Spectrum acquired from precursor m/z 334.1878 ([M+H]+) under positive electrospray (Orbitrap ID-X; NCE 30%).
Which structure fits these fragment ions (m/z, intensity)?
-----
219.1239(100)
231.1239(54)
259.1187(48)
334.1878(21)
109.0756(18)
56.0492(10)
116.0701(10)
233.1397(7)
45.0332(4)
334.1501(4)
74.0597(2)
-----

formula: C16H23N5O3
name: 2-(2-(3,5-dimethyl-1H-pyrazol-1-yl)-4-ethyl-6-oxopyrimidin-1(6H)-yl)-N-(2-methoxyethyl)acetamide
smiles: CCc1cc(=O)n(CC(=O)NCCOC)c(-n2nc(C)cc2C)n1
